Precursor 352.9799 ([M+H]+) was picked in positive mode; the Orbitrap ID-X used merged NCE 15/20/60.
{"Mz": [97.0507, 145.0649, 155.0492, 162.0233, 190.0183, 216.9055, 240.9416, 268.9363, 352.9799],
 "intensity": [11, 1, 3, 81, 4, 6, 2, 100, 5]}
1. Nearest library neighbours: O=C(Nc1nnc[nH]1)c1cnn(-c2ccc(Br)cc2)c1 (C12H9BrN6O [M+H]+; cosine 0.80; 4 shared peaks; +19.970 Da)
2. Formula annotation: C13H10BrClN4O
3. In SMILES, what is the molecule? Clc1cc(Br)ccc1-c1ccc(CNc2ncn[nH]2)o1
4. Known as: N-{[5-(4-bromo-2-chlorophenyl)furan-2-yl]methyl}-1H-1,2,4-triazol-3-amine
